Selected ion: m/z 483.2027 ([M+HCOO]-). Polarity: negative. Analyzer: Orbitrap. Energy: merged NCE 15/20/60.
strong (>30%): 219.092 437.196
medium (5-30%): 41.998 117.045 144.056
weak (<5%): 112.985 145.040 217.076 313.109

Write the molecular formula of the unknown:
C27H26N4O2
Functional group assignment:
amide, methoxy, benzene ring, indole, imidazole
Structure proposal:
COCCn1cc(C(=O)NC(Cc2ccccc2)c2nc3ccccc3[nH]2)c2ccccc21
